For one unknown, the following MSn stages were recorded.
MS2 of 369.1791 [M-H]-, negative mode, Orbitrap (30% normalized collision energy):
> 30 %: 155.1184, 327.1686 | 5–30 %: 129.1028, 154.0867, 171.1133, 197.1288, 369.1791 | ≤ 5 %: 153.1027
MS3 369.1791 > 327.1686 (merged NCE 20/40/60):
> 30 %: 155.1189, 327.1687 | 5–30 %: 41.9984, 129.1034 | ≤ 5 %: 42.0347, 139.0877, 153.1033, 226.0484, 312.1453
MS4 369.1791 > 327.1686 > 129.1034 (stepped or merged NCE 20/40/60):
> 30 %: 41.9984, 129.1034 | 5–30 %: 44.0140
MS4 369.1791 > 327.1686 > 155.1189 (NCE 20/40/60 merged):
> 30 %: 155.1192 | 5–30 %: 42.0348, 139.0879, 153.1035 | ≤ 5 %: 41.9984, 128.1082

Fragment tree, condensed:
C19H24F3N2O2- -(C2H2O)-> C17H22F3N2O- -(C11H9F3)-> C6H13N2O-
C19H24F3N2O2- -(C2H2O)-> C17H22F3N2O- -(C9H7F3)-> C8H15N2O-
Question: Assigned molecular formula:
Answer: C19H25F3N2O2
Question: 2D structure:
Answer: CCC(C)C(NC(C)=O)C(=O)NC1CC(c2ccc(C(F)(F)F)cc2)C1
